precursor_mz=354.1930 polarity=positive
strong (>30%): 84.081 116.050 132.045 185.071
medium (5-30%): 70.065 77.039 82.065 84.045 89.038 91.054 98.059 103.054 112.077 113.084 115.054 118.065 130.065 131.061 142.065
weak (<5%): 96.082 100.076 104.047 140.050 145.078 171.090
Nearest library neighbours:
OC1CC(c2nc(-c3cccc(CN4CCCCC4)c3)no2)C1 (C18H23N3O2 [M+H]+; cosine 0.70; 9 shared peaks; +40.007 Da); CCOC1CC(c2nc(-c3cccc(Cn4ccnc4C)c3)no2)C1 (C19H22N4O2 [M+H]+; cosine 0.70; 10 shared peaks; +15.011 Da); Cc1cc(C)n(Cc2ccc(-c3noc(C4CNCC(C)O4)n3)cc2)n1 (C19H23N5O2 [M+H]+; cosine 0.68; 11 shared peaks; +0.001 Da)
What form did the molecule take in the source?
[M+H]+
Best-fit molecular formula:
C19H23N5O2
Key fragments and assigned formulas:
185.071 C11H9N2O+, 142.065 C10H8N+, 131.061 C8H7N2+, 91.054 C7H7+, 84.081 C5H10N+
If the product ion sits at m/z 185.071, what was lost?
C8H15N3O
Can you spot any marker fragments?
91.054 = benzyl/tropylium; 77.039 = phenyl
Anyone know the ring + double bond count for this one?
11
Candidate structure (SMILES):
Cc1nccn1Cc1cccc(-c2noc(C3CN(C)CC(C)O3)n2)c1
Name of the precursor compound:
(2R,6R)-2,4-dimethyl-6-(3-{3-[(2-methyl-1H-imidazol-1-yl)methyl]phenyl}-1,2,4-oxadiazol-5-yl)morpholine
Which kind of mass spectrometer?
Bruker timsTOF Pro 2
Collision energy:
60 eV
CCS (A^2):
199.3
